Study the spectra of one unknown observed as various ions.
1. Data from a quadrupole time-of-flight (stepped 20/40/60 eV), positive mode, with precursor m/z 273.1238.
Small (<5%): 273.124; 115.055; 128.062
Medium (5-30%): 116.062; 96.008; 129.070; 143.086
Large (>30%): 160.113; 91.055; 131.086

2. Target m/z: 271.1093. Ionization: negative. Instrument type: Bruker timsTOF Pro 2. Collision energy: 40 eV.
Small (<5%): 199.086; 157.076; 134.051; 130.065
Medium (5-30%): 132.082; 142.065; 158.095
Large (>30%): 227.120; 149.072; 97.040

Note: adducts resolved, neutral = 272.1165 from 273.1238 as [M+H]+; 272.1166 from 271.1093 as [M-H]-.
Q: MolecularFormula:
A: C15H16N2O3
Q: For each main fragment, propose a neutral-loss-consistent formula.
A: from the [M-H]- precursor, 227.120 C14H15N2O-, 157.076 C10H9N2-, 149.072 C8H9N2O-, 132.082 C9H10N-, 97.040 C4H5N2O-
Q: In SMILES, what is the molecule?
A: O=C(O)c1coc(CN2CCCC2c2ccccc2)n1
